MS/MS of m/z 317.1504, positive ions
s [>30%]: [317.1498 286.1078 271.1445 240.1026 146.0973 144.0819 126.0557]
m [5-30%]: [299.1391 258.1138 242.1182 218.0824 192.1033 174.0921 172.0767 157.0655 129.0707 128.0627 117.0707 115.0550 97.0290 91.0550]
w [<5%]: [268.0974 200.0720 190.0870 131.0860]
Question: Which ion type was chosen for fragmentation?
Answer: [M+H]+
Question: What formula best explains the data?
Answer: C17H20N2O4
Question: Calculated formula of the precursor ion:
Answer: C17H21N2O4+
Question: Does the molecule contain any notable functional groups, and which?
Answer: carboxylic acid; amide; benzene ring; pyrrolidine
Question: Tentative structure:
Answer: C1CC1(C(=O)NC)C(=O)N1CCC(C(=O)O)(c2ccccc2)C1
Question: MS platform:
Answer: Bruker timsTOF Pro 2
Question: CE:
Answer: 20/40/60 eV combined
Question: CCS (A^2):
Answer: 173.4
